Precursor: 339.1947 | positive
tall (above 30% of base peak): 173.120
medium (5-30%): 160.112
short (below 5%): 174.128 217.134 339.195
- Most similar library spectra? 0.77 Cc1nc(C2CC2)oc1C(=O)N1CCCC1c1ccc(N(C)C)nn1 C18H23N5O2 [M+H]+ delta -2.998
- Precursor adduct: [M]+
- Candidate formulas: C12H27ClFN7O (+0.8 ppm), C15H28F3N3S (-1.0 ppm), C20H25N3O2 (+1.7 ppm), C10H23F2N9O2 (+2.9 ppm), C18H30NO3P (-3.2 ppm); 14 CHNOPSFCl formulas within 5 ppm
- What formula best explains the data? C20H25N3O2
- What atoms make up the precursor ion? C20H25N3O2+
- RDBE: 10
- What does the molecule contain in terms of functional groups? methoxy, aniline nitrogen, urea, benzene ring
- Annotated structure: COc1ccccc1NC(=O)NCCc1ccc2c(c1)CCCN2C
- Instrument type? Orbitrap ID-X
- Which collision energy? NCE 20%
